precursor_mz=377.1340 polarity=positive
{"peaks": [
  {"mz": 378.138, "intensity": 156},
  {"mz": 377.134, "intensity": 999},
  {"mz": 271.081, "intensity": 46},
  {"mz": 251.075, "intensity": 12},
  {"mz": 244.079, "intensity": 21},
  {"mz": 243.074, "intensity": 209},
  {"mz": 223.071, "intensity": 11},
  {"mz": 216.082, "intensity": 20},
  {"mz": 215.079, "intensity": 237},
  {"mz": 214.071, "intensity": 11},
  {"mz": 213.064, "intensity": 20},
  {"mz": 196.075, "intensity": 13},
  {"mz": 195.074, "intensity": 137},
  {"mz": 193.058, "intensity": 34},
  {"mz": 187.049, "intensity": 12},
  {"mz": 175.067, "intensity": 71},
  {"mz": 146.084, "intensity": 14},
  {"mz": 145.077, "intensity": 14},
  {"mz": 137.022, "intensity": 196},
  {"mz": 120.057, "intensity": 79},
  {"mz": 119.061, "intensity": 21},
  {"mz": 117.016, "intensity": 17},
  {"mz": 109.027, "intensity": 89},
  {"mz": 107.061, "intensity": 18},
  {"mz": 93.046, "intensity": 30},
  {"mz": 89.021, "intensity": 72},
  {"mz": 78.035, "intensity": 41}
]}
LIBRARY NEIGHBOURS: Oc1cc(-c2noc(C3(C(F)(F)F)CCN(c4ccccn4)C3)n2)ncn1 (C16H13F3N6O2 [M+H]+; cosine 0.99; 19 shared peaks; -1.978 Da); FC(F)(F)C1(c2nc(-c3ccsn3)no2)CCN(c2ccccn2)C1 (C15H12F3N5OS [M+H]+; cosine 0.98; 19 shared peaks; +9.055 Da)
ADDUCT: [M+H]+
NEUTRAL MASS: 376.1259
FORMULA: C17H15F3N6O
GROUPS: pyridine, pyrrolidine, pyrimidine, trifluoromethyl
SMILES: Cc1cnc(-c2noc(C3(C(F)(F)F)CCN(c4ccccn4)C3)n2)nc1
INSTRUMENT: Bruker timsTOF Pro 2
COLLISION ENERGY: 20/40/60 eV combined
CCS: 178.8
